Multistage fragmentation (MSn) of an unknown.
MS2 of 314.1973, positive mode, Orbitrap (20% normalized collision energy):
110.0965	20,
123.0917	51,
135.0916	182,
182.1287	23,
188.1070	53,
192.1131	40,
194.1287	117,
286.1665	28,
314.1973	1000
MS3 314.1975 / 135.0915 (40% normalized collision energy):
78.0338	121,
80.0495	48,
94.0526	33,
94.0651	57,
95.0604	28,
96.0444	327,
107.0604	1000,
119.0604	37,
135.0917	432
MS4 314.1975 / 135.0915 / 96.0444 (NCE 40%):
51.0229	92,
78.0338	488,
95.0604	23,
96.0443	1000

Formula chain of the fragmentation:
C17H24N5O+, minus C9H13N3O gives C8H11N2+
{"adduct": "[M+H]+", "formula": "C17H23N5O", "smiles": "CCOc1cc(N2CCCN(c3ccccn3)CC2)nc(C)n1"}
